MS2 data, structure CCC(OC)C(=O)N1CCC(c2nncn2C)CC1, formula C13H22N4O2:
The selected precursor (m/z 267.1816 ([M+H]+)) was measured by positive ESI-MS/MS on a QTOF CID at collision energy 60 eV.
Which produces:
<x>80.050 82.066 84.056 110.074 122.072 124.087 134.072 150.103</x>
<I>0.249 1.000 0.502 0.344 0.573 0.319 0.401 0.718</I>
<assignment>"C5H6N+" "C5H8N+" "C3H6N3+" "C5H8N3+" "C6H8N3+" "C6H10N3+" "C7H8N3+" "C8H12N3+"</assignment>
CCS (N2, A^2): 159.0
